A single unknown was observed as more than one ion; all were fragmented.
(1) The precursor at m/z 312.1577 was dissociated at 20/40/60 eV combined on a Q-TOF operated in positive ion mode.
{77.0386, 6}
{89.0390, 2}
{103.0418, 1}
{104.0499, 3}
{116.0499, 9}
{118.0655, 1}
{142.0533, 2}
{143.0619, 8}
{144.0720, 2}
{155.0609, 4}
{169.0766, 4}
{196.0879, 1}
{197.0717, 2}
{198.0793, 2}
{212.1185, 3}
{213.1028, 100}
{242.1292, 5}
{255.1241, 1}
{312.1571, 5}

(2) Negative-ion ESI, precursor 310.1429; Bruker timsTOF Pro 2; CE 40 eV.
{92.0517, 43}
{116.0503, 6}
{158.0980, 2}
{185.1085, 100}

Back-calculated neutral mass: 311.1504 from 312.1577 as [M+H]+; 311.1502 from 310.1429 as [M-H]-.
formula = C15H17N7O
fragments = from the [M-H]- precursor, 185.1085 C12H13N2-, 92.0517 C6H6N-
smiles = CC(C)c1cc(C(=O)NCc2nnn[nH]2)nn1-c1ccccc1
name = 1-phenyl-5-(propan-2-yl)-N-[(1H-1,2,3,4-tetrazol-5-yl)methyl]-1H-pyrazole-3-carboxamide
